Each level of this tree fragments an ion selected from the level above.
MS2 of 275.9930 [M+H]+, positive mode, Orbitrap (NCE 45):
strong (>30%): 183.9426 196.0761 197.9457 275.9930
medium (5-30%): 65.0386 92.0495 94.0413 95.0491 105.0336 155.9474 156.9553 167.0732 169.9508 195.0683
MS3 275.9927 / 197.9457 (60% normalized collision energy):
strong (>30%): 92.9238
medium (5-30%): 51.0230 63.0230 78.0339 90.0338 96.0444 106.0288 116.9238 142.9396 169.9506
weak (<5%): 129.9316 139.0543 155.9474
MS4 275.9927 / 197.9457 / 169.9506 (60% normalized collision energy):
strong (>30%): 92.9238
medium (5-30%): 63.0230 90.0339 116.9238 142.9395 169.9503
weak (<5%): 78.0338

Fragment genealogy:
C13H10NOSe+, minus C6H6 gives C7H4NOSe+, minus CO gives C6H4NSe+
Molecular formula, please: C13H9NOSe. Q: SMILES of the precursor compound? O=c1c2ccccc2[se]n1-c1ccccc1. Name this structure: ebselen.
